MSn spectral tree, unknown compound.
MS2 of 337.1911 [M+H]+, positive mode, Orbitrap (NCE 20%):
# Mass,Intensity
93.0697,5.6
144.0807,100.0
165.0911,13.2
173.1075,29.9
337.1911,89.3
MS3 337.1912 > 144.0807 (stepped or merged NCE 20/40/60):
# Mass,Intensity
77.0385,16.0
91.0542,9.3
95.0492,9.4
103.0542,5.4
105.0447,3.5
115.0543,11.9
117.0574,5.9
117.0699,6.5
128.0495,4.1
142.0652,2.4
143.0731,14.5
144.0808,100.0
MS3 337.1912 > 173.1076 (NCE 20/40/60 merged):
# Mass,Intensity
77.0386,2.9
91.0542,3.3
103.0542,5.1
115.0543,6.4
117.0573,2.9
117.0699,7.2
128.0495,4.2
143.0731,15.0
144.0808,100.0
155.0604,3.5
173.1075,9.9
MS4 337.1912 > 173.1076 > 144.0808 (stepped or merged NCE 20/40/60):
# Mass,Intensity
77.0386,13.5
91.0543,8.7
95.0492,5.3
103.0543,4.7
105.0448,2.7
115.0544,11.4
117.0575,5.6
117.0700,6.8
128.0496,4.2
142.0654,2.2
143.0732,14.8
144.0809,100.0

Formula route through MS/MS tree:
C21H25N2O2+ -(C11H15NO2)-> C10H10N+
Formula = C21H24N2O2
Class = Alkaloids and derivatives / Ibogan-type alkaloids
Smiles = CCC1=CC2CN3CCc4c([nH]c5ccccc45)C(C(=O)OC)(C2)C13
Name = Catharanthine
Main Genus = Catharanthus
